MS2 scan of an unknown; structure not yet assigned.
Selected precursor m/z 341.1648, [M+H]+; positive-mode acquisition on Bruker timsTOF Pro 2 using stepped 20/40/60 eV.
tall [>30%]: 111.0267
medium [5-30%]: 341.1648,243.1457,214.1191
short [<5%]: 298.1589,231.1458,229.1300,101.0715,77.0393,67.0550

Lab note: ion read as [M+H]+, so M = 341.1648 - 1.0073 = 340.1575 Da.
Within 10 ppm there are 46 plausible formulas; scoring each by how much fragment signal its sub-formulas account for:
C15H24N4O3S +1.8 ppm, 100%
C10H19F3N8O2 -2.3 ppm, 100%
C17H22F2N2O3 -6.8 ppm, 100%
C15H21FN4O4 +8.3 ppm, 100%
Tie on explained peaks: C15H24N4O3S vs C10H19F3N8O2. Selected C15H24N4O3S at +1.8 ppm, RDBE 6.
Fragment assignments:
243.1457 C10H19N4O3+, loss of C5H6S
214.1191 C9H16N3O3+, loss of C6H9NS
111.0267 C6H7S+, loss of C9H18N4O3
101.0715 C4H9N2O+, loss of C11H16N2O2S
Bond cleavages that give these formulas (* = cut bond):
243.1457 *CNC(=O)N1CCOC(CN(C)CC(N)=O)C1
214.1191 *C(=O)N1CCOC(CN(C)CC(N)=O)C1
111.0267 *Cc1sccc1C
101.0715 *CN(C)CC(N)=O
Structure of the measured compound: 2-{[(carbamoylmethyl)(methyl)amino]methyl}-N-[(3-methylthiophen-2-yl)methyl]morpholine-4-carboxamide, C15H24N4O3S, Cc1ccsc1CNC(=O)N1CCOC(CN(C)CC(N)=O)C1.
